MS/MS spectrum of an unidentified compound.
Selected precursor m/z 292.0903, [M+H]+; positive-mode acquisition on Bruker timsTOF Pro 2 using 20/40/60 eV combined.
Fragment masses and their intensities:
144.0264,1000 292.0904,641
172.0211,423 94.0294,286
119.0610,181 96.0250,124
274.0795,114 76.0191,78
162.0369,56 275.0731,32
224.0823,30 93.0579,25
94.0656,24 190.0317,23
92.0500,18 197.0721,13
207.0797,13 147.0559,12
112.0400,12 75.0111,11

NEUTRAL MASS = 291.0819
PRECURSOR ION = C14H12F2N3O2+
FRAGMENTS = 274.0795 C14H10F2N3O+; 224.0823 C13H10N3O+; 172.0211 C7H4F2NO2+; 144.0264 C6H4F2NO+
NEUTRAL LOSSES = H2O (water) to 274.0795
FORMULA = C14H11F2N3O2
RDBE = 10
GROUPS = amide, pyridine
SMILES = c12ncccc1CN(C(=O)c1ccc(OC(F)F)cn1)C2
NAME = 5-(difluoromethoxy)-2-{5H,6H,7H-pyrrolo[3,4-b]pyridine-6-carbonyl}pyridine
